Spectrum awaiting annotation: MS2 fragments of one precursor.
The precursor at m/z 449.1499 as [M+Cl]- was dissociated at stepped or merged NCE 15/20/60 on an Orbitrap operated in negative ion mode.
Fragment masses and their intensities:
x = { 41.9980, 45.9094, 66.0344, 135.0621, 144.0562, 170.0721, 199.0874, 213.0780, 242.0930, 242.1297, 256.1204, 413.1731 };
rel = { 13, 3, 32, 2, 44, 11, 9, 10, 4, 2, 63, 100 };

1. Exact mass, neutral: 414.1804
2. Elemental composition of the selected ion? C23H22ClN6O2-
3. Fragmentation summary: 413.1731 C23H21N6O2-; 256.1204 C13H14N5O-; 144.0562 C8H6N3-
4. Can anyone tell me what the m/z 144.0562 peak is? C8H6N3-
5. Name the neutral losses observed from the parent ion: ClH (hydrogen chloride) to 413.1731
6. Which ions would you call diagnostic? 41.9980 = cyanate
7. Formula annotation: C23H22N6O2
8. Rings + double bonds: 16
9. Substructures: amide, benzene ring, pyridine, indole, piperazine, pyrazole
10. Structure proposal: O=C(Cc1c[nH]c2ccccc12)N1CCN(C(=O)c2cc(-c3ccncc3)n[nH]2)CC1
11. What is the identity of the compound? 2-(1H-INDOL-3-YL)-1-{4-[5-(PYRIDIN-4-YL)-1H-PYRAZOLE-3-CARBONYL]PIPERAZIN-1-YL}ETHAN-1-ONE
